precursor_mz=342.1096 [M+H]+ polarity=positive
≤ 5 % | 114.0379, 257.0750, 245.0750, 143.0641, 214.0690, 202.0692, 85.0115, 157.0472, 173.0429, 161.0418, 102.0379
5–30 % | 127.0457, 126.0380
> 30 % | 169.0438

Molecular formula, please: C15H17F2N3O2S. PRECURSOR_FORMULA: C15H18F2N3O2S+. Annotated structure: Cc1nc(C)c(CNC(=O)NCc2cccc(OC(F)F)c2)s1. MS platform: Bruker timsTOF Pro 2. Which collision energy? 40 eV.
